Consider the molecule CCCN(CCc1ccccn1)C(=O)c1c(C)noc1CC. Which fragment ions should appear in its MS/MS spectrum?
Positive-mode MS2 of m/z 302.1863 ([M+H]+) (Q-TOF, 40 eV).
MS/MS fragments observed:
78.0344 [6] 82.0293 [23] 94.0655 [3] 106.0653 [100] 138.0553 [35]
CCS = 172.7
